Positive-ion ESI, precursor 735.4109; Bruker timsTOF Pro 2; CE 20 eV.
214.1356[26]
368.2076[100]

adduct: [2M+H]+
formula: C20H25N5O2
precursor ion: C40H51N10O4+
